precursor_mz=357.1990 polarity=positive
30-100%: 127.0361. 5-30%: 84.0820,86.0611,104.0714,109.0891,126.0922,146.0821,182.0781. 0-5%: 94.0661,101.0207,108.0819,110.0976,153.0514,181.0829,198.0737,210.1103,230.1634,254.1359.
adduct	[M+H]+
formula	C18H26F2N2O3
fragments	146.0821 C6H12NO3+, 127.0361 C7H5F2+, 126.0922 C7H12NO+, 104.0714 C4H10NO2+, 86.0611 C4H8NO+
smiles	CN(C)C(=O)COCC1CN(Cc2ccc(F)c(F)c2)CC(C)(C)O1
name	2-({4-[(3,4-difluorophenyl)methyl]-6,6-dimethylmorpholin-2-yl}methoxy)-N,N-dimethylacetamide
instrument	Bruker timsTOF Pro 2
collision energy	40 eV
ccs	182.9
